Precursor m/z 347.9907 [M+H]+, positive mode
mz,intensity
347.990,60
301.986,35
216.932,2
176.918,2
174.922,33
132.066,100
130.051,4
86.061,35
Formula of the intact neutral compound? C12H14BrNO4S
Canonical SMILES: c1sc(CCC(=O)N2CCOC(C(=O)O)C2)cc1Br
Instrument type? Bruker timsTOF Pro 2
Collision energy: 20 eV
Collision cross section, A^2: 167.5
